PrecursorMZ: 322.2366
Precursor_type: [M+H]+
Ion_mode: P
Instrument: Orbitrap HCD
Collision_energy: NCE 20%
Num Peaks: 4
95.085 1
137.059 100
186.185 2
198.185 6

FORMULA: C19H31NO3
SMILES: c1cc(O)c(OC)cc1CNC(=O)CCCCCCCC(C)C
NAME: homodihydrocapsaicin
